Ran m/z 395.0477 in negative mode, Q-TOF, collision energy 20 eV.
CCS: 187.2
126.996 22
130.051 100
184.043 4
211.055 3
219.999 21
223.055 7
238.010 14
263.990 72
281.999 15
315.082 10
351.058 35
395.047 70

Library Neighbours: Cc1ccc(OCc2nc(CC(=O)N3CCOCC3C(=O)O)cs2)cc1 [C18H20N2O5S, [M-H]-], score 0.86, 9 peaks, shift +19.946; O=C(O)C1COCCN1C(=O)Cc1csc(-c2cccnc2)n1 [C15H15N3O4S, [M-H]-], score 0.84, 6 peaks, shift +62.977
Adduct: [M-H]-
Candidate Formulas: C10H16F4N4O4S2 (+0.2 ppm), C17H17ClN2O5S (+0.8 ppm), C10H8F4N8O5 (-1.0 ppm), C13H10ClF5N6O (+6.3 ppm), C13H19ClFN4O3PS (-9.7 ppm); 231 CHNOPSFCl formulas within 10 ppm
Formula: C17H17ClN2O5S
Precursor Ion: C17H16ClN2O5S-
Groups: carboxylic acid; amide; benzene ring; morpholine; thiazole; aryl chloride
Name: 4-(2-{2-[(4-chlorophenoxy)methyl]-1,3-thiazol-4-yl}acetyl)morpholine-3-carboxylic acid
Smiles: O=C(O)C1COCCN1C(=O)Cc1csc(COc2ccc(Cl)cc2)n1
